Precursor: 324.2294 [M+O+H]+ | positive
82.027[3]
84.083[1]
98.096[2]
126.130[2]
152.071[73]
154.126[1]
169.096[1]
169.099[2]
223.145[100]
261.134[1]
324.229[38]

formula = C17H29N3O2
fragments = 223.145 C12H19N2O2+, 152.071 C8H10NO2+
groups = amide, tertiary amine, piperidine
smiles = Cc1noc(C(C)C)c1C(=O)NCC(C)CN1CCCCC1
instrument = Bruker timsTOF Pro 2
collision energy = 20/40/60 eV combined
ccs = 182.3
